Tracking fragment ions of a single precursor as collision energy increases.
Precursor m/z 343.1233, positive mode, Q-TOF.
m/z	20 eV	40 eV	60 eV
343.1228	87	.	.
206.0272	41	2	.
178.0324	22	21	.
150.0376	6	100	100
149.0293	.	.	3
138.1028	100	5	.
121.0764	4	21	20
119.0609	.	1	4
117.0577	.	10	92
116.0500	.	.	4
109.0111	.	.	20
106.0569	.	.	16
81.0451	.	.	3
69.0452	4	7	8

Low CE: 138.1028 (C7H12N3+) most intense. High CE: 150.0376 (C8H8NS+) most intense.
{"adduct": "[M+H]+", "fragments": "206.0272 C10H8NO2S+, 178.0324 C9H8NOS+, 150.0376 C8H8NS+, 138.1028 C7H12N3+, 121.0764 C7H9N2+, 117.0577 C8H7N+, 109.0111 C6H5S+", "formula": "C17H18N4O2S", "smiles": "O=C1CSc2ccccc2N1CC(=O)N1CCCC1c1ncc[nH]1", "name": "4-{2-[2-(1H-imidazol-2-yl)pyrrolidin-1-yl]-2-oxoethyl}-3,4-dihydro-2H-1,4-benzothiazin-3-one"}
